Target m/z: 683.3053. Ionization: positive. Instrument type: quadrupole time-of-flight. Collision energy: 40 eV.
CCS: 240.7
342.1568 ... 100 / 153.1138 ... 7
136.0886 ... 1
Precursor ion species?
[2M+H]+
Neutral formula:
C17H19N5O3
Assign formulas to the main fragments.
342.1568 C17H20N5O3+; 153.1138 C7H13N4+
Inferred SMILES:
O=C(CN1C(=O)COc2ccccc21)NCCc1nnc2n1CCC2
